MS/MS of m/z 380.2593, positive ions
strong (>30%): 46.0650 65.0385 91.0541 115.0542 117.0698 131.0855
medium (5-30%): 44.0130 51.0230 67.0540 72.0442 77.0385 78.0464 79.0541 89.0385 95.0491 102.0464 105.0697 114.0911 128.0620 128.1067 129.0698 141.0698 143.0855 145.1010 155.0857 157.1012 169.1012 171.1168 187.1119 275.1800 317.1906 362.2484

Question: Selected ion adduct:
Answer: [M+H-2H2O]+
Question: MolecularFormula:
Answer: C25H37NO4
Question: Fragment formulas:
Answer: 131.0855 C10H11+, 129.0698 C10H9+, 117.0698 C9H9+, 115.0542 C9H7+, 105.0697 C8H9+, 91.0541 C7H7+, 65.0385 C5H5+, 46.0650 C2H8N+
Question: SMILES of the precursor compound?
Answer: CCNC(=O)CCCC=CCC1C(O)CC(O)C1C=CC(O)CCc1ccccc1
Question: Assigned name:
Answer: Bimatoprost
Question: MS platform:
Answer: Orbitrap ID-X, MSn scans merged into one pseudo-MS2
Question: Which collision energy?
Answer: NCE 20/30/40/60 merged
